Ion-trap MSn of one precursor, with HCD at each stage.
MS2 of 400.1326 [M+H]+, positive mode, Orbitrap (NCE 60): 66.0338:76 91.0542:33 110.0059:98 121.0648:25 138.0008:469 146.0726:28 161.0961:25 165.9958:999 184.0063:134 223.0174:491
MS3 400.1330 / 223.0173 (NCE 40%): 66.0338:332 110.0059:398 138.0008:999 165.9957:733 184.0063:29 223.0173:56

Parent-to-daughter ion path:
C20H22N3O4S+, minus C11H15NO gives C9H7N2O3S+
Q: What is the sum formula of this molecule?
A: C20H21N3O4S
Q: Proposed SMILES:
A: COc1ccc(C2CCCN2C(=O)c2cc3c(=O)n(C)c(=O)n(C)c3s2)cc1
